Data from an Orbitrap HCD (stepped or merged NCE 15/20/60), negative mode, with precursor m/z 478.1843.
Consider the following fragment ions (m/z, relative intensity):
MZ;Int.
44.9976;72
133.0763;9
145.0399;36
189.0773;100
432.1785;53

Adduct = [M+HCOO]-
Formula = C22H23N7O3
Groups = amide; benzene ring; pyrazole; pyrimidine
Smiles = Cc1cc(C)n(-c2ccc(=O)n(CCNC(=O)CCn3cnc4ccccc4c3=O)n2)n1
